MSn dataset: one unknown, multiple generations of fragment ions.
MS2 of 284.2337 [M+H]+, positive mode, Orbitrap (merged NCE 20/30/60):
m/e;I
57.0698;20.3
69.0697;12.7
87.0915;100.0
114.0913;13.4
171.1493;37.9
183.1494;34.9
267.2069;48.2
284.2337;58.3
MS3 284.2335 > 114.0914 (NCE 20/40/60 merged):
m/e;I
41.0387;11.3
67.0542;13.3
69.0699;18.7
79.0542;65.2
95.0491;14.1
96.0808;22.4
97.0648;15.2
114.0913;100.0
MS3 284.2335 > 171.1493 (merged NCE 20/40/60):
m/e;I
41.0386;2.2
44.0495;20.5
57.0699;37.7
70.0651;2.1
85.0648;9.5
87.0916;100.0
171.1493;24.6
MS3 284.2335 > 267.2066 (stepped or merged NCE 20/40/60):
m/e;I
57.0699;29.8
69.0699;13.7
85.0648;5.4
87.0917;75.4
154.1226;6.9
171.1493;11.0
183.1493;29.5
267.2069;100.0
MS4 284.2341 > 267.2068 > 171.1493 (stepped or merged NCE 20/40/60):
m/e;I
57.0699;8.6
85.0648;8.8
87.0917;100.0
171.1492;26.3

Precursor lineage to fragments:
C15H30N3O2+ -(C9H18N2O)-> C6H12NO+
C15H30N3O2+ -(C6H11NO)-> C9H19N2O+
C15H30N3O2+ -(H3N)-> C15H27N2O2+ -(C6H8O)-> C9H19N2O+
FORMULA	C15H29N3O2
SMILES	C1CN(C(=O)CCCCCN)CCN1C(=O)CC(C)C
